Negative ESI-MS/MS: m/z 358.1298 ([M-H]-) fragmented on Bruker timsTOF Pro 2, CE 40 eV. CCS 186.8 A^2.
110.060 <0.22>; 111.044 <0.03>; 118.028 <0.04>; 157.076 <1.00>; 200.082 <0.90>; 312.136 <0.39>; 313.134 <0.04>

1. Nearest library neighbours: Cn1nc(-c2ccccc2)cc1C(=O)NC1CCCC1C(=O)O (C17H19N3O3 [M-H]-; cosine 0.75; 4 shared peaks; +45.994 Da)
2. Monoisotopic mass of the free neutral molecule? 359.1369
3. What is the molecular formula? C19H21NO6
4. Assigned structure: Cc1oc(CNC(=O)CCc2ccc3c(c2)OCCCO3)cc1C(=O)O
5. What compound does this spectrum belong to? 5-{[3-(3,4-dihydro-2H-1,5-benzodioxepin-7-yl)propanamido]methyl}-2-methylfuran-3-carboxylic acid
